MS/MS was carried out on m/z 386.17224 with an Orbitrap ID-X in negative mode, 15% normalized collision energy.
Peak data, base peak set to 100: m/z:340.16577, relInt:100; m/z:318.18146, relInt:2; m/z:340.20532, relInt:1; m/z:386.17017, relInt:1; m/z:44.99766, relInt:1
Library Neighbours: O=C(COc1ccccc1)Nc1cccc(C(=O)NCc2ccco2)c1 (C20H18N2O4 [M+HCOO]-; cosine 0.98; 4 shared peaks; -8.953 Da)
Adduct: [M+HCOO]-
Candidate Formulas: C19H23N3O3 (+0.3 ppm), C16H27ClF3NO (+2.1 ppm), C16H24FN3O4 (-3.1 ppm), C14H32ClN3S2 (+4.2 ppm); 20 CHNOPSFCl formulas within 5 ppm
Formula: C19H23N3O3
Fragments: 340.16577 C19H22N3O3-
Groups: amide; benzene ring
Smiles: CNC(=O)c1cccc(NC(=O)CC2(n3cccc3)CCOCC2)c1
Name: N-methyl-3-({[4-(1H-pyrrol-1-yl)tetrahydro-2H-pyran-4-yl]acetyl}amino)benzamide
